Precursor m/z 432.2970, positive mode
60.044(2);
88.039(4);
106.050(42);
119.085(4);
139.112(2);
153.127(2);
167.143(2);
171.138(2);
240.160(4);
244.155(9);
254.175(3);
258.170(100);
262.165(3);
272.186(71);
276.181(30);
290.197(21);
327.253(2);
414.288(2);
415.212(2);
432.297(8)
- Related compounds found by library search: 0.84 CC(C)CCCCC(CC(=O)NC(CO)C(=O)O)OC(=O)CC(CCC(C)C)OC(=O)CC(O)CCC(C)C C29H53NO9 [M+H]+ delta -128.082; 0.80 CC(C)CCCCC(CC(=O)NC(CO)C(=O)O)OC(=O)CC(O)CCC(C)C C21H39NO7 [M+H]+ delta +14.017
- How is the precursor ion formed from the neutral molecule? [M+H]+
- Proposed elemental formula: C22H41NO7
- What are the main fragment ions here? 290.197 C14H28NO5+, 276.181 C13H26NO5+, 272.186 C14H26NO4+, 258.170 C13H24NO4+, 244.155 C12H22NO4+, 240.160 C13H22NO3+, 119.085 C9H11+, 106.050 C3H8NO3+
- What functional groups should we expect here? carboxylic acid; ester; amide; alcohol
- What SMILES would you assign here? CCC(C)CCC(O)CC(=O)OC(CCCCC(C)C)CC(=O)NC(CO)C(=O)O
- Instrument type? Orbitrap ID-X
- Energy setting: NCE 15
